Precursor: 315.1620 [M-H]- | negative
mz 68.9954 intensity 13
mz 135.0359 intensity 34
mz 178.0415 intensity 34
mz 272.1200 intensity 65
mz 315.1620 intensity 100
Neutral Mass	316.1699
Candidate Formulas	C20H20N4 (+1.5 ppm), C17H21FN4O (-2.1 ppm), C14H27F3O2S (+2.8 ppm), C11H26ClFN4O3 (+4.8 ppm); 14 CHNOPSFCl formulas within 5 ppm
Formula	C17H21FN4O
Fragments	272.1200 C15H15FN3O-; 135.0359 C7H4FN2-
Groups	amide, tertiary amine, benzene ring, piperidine, pyrrolidine, imidazole, aryl fluoride
Smiles	CN1CCC2(CCCN2C(=O)c2cc(F)cc3[nH]cnc23)CC1
Instrument	Orbitrap ID-X
Collision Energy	45% (normalized)
